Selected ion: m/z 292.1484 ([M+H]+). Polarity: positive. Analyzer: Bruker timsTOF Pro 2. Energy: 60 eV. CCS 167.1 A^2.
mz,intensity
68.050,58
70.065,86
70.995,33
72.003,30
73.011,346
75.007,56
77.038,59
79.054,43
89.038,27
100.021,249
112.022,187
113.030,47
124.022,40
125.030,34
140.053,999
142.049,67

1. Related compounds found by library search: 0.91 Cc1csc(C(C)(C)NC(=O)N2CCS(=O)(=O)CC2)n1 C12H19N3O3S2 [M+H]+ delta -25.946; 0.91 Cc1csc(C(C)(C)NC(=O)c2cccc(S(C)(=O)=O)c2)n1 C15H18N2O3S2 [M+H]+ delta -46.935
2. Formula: C15H21N3OS
3. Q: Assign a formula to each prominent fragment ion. 140.053 C7H10NS+, 125.030 C6H7NS+, 124.022 C6H6NS+, 100.021 C4H6NS+, 70.065 C4H8N+, 68.050 C4H6N+
4. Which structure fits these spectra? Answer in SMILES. Cc1csc(C(C)(C)NCc2noc3c2CCCC3)n1
5. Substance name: [2-(4-methyl-1,3-thiazol-2-yl)propan-2-yl][(4,5,6,7-tetrahydro-1,2-benzoxazol-3-yl)methyl]amine
